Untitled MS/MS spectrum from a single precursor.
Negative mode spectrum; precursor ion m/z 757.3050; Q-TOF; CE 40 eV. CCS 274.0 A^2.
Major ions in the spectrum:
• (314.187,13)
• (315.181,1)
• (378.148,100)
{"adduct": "[2M-H]-", "neutral_mass": "379.1566", "precursor_ion": "C36H49N6O8S2-", "formula": "C18H25N3O4S", "groups": "amide; sulfonamide; pyridine; morpholine", "smiles": "C1N(C(=O)c2ccc(S(N)(=O)=O)nc2)CC2(CC3CCC2C3)OC1(C)C"}
